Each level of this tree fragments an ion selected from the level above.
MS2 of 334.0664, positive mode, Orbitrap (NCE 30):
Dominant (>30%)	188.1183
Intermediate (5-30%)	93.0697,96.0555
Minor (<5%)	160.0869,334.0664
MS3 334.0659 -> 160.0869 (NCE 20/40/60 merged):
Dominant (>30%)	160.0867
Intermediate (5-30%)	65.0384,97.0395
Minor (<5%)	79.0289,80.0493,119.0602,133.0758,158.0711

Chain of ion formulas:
C14H17BrN5+ -(C5H7BrN2)-> C9H10N3+
ADDUCT	[M+H]+
FORMULA	C14H16BrN5
SMILES	Brc1cnn(C2CC3CCC(C2)N3c2ncccn2)c1
